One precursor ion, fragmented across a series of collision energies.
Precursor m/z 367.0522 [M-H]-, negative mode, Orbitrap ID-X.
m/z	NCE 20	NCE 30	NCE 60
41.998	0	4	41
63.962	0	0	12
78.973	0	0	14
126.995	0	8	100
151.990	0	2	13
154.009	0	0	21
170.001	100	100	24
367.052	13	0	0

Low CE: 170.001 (C7H5ClNO2-) most intense. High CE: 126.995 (C6H4ClO-) most intense.
- Main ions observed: 170.001 C7H5ClNO2-, 151.990 C7H3ClNO-, 126.995 C6H4ClO-, 78.973 HNO2S-, 63.962 O2S-, 41.998 CNO-
- Which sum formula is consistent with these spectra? C16H17ClN2O4S
- Which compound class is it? Benzenoids > Benzene and substituted derivatives > Benzenesulfonamides
- Candidate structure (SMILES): COc1ccc(Cl)cc1C(=O)NCCc1ccc(S(N)(=O)=O)cc1
